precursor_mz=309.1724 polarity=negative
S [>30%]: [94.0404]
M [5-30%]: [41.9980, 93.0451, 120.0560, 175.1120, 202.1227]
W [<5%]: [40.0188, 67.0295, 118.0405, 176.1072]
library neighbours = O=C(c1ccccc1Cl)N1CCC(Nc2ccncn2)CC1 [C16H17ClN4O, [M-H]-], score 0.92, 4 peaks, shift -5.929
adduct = [M-H]-
neutral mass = 310.1794
formula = C18H22N4O
fragments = 175.1120 C12H15O-, 93.0451 C5H5N2-, 41.9980 CNO-
diagnostic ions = 41.9980 = cyanate
groups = amide, benzene ring, pyrimidine
smiles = CC(C)(C)c1ccc(C(=O)N2CC(Nc3ccncn3)C2)cc1
name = N-[1-(4-tert-butylbenzoyl)azetidin-3-yl]pyrimidin-4-amine
instrument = Orbitrap ID-X
collision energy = NCE 60%
